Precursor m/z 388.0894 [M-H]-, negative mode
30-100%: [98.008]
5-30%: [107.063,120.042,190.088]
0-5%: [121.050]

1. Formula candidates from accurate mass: C19H20ClN3O2S (+0.5 ppm), C15H10F3N9O (+1.6 ppm), C11H18F3N5O5S (-3.6 ppm), C10H19F4NO10 (+5.6 ppm); 150 CHNOPSFCl formulas within 10 ppm
2. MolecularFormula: C19H20ClN3O2S
3. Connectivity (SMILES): Cc1csc(C(NC(=O)c2cc(N3CCCC3=O)ccc2Cl)C2CC2)n1
4. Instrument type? Bruker timsTOF Pro 2
5. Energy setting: 60 eV
6. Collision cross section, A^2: 198.7
